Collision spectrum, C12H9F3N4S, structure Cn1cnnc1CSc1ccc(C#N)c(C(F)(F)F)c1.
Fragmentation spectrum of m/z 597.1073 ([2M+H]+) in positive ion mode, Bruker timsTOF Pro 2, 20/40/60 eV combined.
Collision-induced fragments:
+++ (>30%)	299.058 [C12H10F3N4S+]
++ (5-30%)	97.064 [C4H7N3+]
+ (<5%)	279.051 [C12H9F2N4S+]
Ion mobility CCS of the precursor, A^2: 209.8
